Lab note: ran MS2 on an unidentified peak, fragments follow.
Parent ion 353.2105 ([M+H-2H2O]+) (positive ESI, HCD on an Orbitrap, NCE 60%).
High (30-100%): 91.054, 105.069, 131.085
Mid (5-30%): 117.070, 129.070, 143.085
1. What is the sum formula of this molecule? C23H32O5
2. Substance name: Bimatoprost Acid
3. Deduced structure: O=C(O)CCCC=CCC1C(O)CC(O)C1C=CC(O)CCc1ccccc1
